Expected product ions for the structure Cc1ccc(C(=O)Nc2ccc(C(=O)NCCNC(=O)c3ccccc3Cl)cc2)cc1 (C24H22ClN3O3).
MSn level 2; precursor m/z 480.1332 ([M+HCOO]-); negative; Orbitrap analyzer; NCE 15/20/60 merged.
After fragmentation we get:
434.1278 999
279.1139 479
41.9982 196
249.1033 186
210.0923 147
235.0876 64
344.1071 52
287.0493 47
322.1198 37
